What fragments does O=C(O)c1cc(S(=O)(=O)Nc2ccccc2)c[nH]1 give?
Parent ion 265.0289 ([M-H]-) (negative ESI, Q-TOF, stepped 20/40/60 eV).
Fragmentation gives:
small (below 5%) | 66.035,90.035,109.017
medium (5-30%) | 81.022,92.050,117.046,157.077,265.029
large (above 30% of base peak) | 91.043,128.989,155.005,221.039
